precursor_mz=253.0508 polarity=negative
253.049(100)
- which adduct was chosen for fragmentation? [M-H]-
- Formula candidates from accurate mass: C15H10O4 (+0.7 ppm), C13H12F2OS (+1.5 ppm), C10H13F3O2S (-3.0 ppm), C8H7F5N4 (-4.0 ppm); 15 CHNOPSFCl formulas within 5 ppm
- Neutral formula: C15H10O4
- Rings/DBs: 11
- Which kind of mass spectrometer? Orbitrap ID-X
- CE: NCE 20%
